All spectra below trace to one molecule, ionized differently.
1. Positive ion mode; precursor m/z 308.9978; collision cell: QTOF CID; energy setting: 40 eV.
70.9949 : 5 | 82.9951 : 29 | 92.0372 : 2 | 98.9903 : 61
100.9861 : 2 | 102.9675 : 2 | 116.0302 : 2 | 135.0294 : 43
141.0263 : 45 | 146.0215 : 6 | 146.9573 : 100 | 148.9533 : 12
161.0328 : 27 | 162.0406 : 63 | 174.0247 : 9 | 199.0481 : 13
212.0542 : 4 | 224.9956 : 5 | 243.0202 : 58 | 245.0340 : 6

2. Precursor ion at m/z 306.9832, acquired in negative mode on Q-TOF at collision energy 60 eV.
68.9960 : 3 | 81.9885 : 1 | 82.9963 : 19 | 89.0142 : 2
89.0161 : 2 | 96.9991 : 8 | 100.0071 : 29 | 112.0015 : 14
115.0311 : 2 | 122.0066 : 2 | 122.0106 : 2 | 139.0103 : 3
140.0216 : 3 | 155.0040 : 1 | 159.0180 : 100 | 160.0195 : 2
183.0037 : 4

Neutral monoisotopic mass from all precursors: 307.9905 from 308.9978 as [M+H]+; 307.9905 from 306.9832 as [M-H]-.
- Suggest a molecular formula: C10H7F3N2O2S2
- Exercise: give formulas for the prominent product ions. from the [M-H]- precursor, 159.0180 C6H2F3N2-, 139.0103 C6HF2N2-, 82.9963 C4H3S-
- SMILES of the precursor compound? O=S(=O)(Nc1cc(C(F)(F)F)ccn1)c1cccs1
